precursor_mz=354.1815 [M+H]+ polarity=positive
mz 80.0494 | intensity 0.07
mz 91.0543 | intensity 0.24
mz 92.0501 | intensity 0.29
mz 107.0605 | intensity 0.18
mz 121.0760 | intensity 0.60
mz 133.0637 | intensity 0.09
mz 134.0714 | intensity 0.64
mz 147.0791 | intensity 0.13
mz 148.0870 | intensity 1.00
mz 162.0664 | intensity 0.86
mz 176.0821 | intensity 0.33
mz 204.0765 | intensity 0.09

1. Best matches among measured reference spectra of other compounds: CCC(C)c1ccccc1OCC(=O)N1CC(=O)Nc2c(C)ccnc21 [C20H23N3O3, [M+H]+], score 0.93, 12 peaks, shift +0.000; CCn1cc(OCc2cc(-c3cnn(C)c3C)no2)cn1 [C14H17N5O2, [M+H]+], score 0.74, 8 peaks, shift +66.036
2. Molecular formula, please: C20H23N3O3
3. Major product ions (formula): 176.0821 C9H10N3O+, 162.0664 C8H8N3O+, 148.0870 C8H10N3+, 134.0714 C7H8N3+, 121.0760 C7H9N2+, 107.0605 C6H7N2+, 92.0501 C6H6N+, 91.0543 C7H7+
4. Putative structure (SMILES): N1(C(=O)COc2ccccc2C(C)(C)C)CC(=O)Nc2c(C)ccnc21
5. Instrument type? Bruker timsTOF Pro 2
6. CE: 60 eV
7. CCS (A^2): 188.2
